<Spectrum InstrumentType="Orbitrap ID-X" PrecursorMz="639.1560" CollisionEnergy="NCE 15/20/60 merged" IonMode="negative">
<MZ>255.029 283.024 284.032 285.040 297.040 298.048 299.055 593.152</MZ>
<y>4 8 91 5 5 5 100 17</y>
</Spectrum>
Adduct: [M+HCOO]-
Neutral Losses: CH2O2 (formic acid from the adduct) to 593.152
Formula: C27H30O15
Rdbe: 13
Class: Phenylpropanoids and polyketides / Flavonoids
Np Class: Shikimates and Phenylpropanoids > Flavonoids
Smiles: COc1cc(-c2cc(=O)c3c(O)cc(OC4OC(CO)C(O)C(O)C4OC4OCC(O)(CO)C4O)cc3o2)ccc1O
Name: 3'-Methoxyapiin
Reported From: Apium graveolens
